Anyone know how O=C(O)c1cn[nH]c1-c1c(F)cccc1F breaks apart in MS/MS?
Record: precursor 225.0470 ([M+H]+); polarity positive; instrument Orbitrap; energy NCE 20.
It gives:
over 30% at m/z 225.047 [C10H7F2N2O2+] 181.057 [C9H7F2N2+].
up to 5% at m/z 154.046 207.036 [C10H5F2N2O+].
